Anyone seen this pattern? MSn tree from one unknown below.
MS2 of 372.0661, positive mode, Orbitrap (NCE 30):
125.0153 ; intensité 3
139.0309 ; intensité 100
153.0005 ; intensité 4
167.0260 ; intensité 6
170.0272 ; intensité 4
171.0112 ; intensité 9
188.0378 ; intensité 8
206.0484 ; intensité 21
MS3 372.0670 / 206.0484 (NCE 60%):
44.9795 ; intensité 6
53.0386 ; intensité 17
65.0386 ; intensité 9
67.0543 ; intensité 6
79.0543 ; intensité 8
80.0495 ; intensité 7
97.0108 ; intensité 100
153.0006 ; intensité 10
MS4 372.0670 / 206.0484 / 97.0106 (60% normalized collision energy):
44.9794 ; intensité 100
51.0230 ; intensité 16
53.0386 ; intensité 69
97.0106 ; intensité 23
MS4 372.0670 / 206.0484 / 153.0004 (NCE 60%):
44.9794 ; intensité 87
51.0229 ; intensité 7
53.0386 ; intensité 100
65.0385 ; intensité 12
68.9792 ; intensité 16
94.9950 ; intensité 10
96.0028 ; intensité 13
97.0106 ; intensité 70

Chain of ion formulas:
C16H19ClNO5S+, minus C9H7ClO gives C7H12NO4S+, minus C2H7NO4 gives C5H5S+
C16H19ClNO5S+, minus C9H7ClO gives C7H12NO4S+, minus H7NO2 gives C7H5O2S+
Which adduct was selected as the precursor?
[M+H]+
Identify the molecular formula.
C16H18ClNO5S
What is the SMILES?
O=C(O)C1CCS(=O)(=O)C12CN(C(=O)CCc1ccccc1Cl)C2
